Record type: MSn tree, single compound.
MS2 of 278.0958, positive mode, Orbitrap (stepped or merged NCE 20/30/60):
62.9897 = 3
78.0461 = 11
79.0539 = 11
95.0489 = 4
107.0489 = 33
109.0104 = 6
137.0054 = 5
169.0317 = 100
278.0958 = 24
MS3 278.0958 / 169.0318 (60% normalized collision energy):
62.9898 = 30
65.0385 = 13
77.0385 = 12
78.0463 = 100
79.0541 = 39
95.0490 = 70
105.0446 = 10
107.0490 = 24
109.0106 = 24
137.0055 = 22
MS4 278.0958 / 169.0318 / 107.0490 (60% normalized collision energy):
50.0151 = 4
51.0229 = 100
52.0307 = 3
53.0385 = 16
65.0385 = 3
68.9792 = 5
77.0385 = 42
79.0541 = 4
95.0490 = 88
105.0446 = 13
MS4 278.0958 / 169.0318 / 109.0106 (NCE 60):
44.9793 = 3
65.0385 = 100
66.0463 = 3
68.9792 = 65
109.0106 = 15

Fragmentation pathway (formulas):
C13H16N3O2S+, minus C5H7N3 gives C8H9O2S+, minus CH2OS gives C7H7O+
C13H16N3O2S+, minus C5H7N3 gives C8H9O2S+, minus C2H4O2 gives C6H5S+
{"adduct": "[M+H]+", "formula": "C13H15N3O2S", "smiles": "CS(=O)(=O)c1ccccc1Cn1cc(C2CC2)nn1"}
